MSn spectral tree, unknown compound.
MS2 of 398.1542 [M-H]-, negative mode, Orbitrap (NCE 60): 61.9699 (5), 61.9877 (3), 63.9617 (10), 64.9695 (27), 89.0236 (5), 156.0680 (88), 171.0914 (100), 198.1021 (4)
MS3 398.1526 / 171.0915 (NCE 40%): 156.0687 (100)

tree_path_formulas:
C21H24N3O3S-, minus C10H13NO3S gives C11H11N2-
Q: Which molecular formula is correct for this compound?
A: C21H25N3O3S
Q: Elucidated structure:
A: COc1ccc(CCS(=O)(=O)NCCc2ccc(-c3ccnn3C)cc2)cc1
